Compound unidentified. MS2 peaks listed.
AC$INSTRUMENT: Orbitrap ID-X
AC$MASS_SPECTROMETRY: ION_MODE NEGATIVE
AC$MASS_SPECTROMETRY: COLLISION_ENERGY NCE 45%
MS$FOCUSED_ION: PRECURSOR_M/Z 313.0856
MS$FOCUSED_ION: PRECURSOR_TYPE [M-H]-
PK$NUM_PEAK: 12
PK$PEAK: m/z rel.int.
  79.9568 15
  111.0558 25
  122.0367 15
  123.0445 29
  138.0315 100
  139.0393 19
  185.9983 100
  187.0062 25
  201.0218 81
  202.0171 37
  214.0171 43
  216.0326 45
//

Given [M-H]-, one obtains M = 313.0856 + 1.0073 = 314.0929 Da.
Candidate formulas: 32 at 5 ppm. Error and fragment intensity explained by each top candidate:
C8H19ClN6O3S +0.3 ppm, 81%
C13H18N2O5S -2.4 ppm, 100%
C11H12F2N6O3 -3.2 ppm, 78%
Preferred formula C13H18N2O5S -- -2.4 ppm, RDBE 6, strongest fragment support.
Fragment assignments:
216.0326 C8H10NO4S-, loss of C5H7NO
214.0171 C8H8NO4S-, loss of C5H9NO
202.0171 C7H8NO4S-, loss of C6H9NO
201.0218 C8H9O4S-, loss of C5H8N2O
185.9983 C7H6O4S-, loss of C6H11N2O
123.0445 C7H7O2-, loss of C6H10N2O3S
111.0558 C5H7N2O-, loss of C8H10O4S
With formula C13H18N2O5S, the structure that explains the spectrum is COc1ccc(S(=O)(=O)NCC(=O)NC2CC2)cc1OC.
Isomers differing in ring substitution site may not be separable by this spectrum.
